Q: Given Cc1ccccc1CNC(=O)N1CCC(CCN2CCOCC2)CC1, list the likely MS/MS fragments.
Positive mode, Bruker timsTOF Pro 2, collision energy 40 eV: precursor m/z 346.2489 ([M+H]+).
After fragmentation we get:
m/z 95.0858 = 2.6 (C7H11+), 100.0760 = 9.5 (C5H10NO+), 105.0702 = 49.4 (C8H9+), 112.1125 = 100.0 (C7H14N+), 138.0922 = 2.6 (C8H12NO+), 223.1438 = 2.4 (C12H19N2O2+), 225.1601 = 46.9 (C12H21N2O2+).
CCS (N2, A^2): 176.8
